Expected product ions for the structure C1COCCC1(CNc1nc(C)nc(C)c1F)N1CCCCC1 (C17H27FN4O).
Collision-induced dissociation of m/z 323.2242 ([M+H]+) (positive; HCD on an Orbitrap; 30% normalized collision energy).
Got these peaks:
strong (>30%): 86.0962 [C5H12N+] 238.1350 [C12H17FN3O+]
medium (5-30%): 97.0646 [C6H9O+] 142.0774 [C6H9FN3+] 182.1539 [C11H20NO+]
weak (<5%): 69.0698 [C5H9+] 120.0807 [C8H10N+] 208.1245 [C11H15FN3+] 220.1241 [C12H15FN3+] 323.2238 [C17H28FN4O+]
